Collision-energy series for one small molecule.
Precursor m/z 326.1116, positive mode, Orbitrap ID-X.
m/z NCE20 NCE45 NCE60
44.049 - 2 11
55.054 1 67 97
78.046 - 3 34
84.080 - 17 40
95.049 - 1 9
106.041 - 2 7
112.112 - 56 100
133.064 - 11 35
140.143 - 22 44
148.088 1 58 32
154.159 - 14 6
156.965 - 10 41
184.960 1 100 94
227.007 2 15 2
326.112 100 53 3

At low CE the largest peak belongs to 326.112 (C16H25BrNO+); by high CE, 112.112 (C7H14N+) is largest.
{"adduct": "[M+H]+", "formula": "C16H24BrNO", "smiles": "CC1CCCCN1CCCCOc1ccccc1Br"}
